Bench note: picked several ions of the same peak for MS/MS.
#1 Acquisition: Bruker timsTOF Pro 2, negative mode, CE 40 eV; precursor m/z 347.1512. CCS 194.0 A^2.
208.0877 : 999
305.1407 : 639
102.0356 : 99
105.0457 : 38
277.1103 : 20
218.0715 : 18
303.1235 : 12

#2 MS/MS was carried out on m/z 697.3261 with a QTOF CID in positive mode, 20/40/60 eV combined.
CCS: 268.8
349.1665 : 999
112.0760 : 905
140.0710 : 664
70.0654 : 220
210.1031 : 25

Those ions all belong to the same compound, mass 348.1585 from 347.1512 as [M-H]-; 348.1594 from 697.3261 as [2M+H]+.
FORMULA	C20H20N4O2
FRAGMENTS	from the [M-H]- precursor, 305.1407 C18H17N4O-; 208.0877 C13H10N3-; 102.0356 C7H4N-
SMILES	CC(=O)N1CCCC1C(=O)Nc1ccc(-n2ncc3ccccc32)cc1
